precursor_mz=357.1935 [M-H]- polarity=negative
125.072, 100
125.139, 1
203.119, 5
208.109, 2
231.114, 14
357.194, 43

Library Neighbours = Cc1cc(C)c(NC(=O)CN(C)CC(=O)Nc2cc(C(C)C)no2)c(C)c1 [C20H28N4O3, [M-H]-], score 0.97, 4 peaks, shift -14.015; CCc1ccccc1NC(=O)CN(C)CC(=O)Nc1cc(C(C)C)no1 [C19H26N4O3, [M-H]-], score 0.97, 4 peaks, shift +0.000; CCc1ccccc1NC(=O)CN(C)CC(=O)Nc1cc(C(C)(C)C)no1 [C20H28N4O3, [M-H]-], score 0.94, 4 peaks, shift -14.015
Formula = C19H26N4O3
Smiles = Cc1cccc(NC(=O)CN(C)CC(=O)Nc2cc(C(C)C)no2)c1C
Name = 2-({[(2,3-dimethylphenyl)carbamoyl]methyl}(methyl)amino)-N-[3-(propan-2-yl)-1,2-oxazol-5-yl]acetamide
Instrument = Bruker timsTOF Pro 2
Collision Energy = 20 eV
Ccs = 194.4
